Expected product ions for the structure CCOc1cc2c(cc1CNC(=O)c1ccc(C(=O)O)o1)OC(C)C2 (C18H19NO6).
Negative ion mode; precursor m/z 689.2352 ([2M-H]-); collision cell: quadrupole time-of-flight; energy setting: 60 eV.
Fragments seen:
mz:
109.016,300.124,243.090,254.083,226.088,256.062,272.131,230.083
Rel. Int.:
100,91,25,13,5,3,3,2
label:
-,C17H18NO4-,-,C15H12NO3-,C14H12NO2-,C14H10NO4-,C16H18NO3-,C13H12NO3-
CCS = 245.8
